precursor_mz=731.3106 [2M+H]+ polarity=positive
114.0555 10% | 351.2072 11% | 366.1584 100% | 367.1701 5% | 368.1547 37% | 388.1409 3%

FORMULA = C18H24ClN3O3
FRAGMENTS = 366.1584 C18H25ClN3O3+; 114.0555 C5H8NO2+
NAME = 2-chloro-N-cyclohexyl-5-[2-(N-methylacetamido)acetamido]benzamide
SMILES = CC(=O)N(C)CC(=O)Nc1ccc(Cl)c(C(=O)NC2CCCCC2)c1
INSTRUMENT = Bruker timsTOF Pro 2
COLLISION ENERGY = 20 eV
CCS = 268.3
